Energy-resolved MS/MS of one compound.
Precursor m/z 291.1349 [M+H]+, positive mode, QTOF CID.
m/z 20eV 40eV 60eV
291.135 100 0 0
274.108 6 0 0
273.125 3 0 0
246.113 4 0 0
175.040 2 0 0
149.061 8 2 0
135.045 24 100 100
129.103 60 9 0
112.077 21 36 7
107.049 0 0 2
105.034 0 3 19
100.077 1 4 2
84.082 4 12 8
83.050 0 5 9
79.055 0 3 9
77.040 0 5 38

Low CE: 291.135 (C15H19N2O4+) most intense. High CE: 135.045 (C8H7O2+) most intense.
FRAGMENTS	135.045 C8H7O2+, 129.103 C6H13N2O+, 112.077 C6H10NO+, 105.034 C7H5O+, 84.082 C5H10N+, 77.040 C6H5+
FORMULA	C15H18N2O4
SMILES	CC1CN(C(=O)Cc2ccc3c(c2)OCO3)CC1C(N)=O
